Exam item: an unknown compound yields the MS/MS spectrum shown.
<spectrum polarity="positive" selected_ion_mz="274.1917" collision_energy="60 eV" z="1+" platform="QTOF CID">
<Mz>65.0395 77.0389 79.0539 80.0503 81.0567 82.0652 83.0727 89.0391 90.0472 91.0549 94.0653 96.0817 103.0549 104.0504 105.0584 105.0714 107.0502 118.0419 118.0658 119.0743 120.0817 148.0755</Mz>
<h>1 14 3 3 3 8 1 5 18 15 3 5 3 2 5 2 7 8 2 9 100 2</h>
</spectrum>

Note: [M+H]+ assumed; M = 274.1917 - 1.0073 = 273.1844 Da.
6 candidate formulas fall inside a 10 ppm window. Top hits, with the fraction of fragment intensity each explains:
C16H23N3O +1.1 ppm, 99%
C13H24FN3O2 -3.0 ppm, 24%
C14H28NO2P -4.9 ppm, 24%
C15H28ClNO -5.6 ppm, 10%
C9H20FN9 +6.8 ppm, 88%
The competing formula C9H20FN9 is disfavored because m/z 107.0502, explained by C16H23N3O as C7H7O+, is not a subformula ion of it.
Given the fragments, C16H23N3O is the most plausible formula (+1.1 ppm; RDBE 7).
Assign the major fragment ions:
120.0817 C8H10N+, loss of C8H14N2O
119.0743 C8H9N+, loss of C8H15N2O
107.0502 C7H7O+, loss of C9H17N3
96.0817 C6H10N+, loss of C10H14N2O
91.0549 C7H7+, loss of C9H17N3O; benzyl/tropylium
90.0472 C7H6+, loss of C9H18N3O
89.0391 C7H5+, loss of C9H19N3O
82.0652 C5H8N+, loss of C11H16N2O
77.0389 C6H5+, loss of C10H19N3O; phenyl
Substructures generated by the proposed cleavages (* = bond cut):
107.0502 *C(=O)c1ccc(*)cc1
91.0549 *Cc1ccc(*)cc1
90.0472 *Cc1ccc(*)cc1
89.0391 *Cc1ccc(*)cc1
It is rac-4-{[(3aR,6aR)-1-methyl-octahydropyrrolo[3,4-b]pyrrol-5-yl]methyl}-N-methylbenzamide, C16H23N3O; SMILES string CNC(=O)c1ccc(CN2CC3CCN(C)C3C2)cc1.
